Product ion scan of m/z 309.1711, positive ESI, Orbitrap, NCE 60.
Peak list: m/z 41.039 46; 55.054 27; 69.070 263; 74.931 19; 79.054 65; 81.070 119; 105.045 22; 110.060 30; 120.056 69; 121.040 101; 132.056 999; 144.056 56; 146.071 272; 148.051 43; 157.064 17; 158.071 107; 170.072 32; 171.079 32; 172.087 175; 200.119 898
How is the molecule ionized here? [M+H]+. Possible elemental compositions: C18H20N4O (+0.4 ppm), C14H25FO6 (+1.0 ppm), C15H29FOS2 (-1.8 ppm), C10H24N6O3S (+2.5 ppm), C17H24O5 (+4.7 ppm); 11 CHNOPSFCl formulas within 5 ppm. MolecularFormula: C18H20N4O. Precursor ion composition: C18H21N4O+. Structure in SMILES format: Cc1cccnc1OCC1CCN(c2cccc(C#N)n2)CC1. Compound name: 6-(4-{[(3-methylpyridin-2-yl)oxy]methyl}piperidin-1-yl)pyridine-2-carbonitrile.
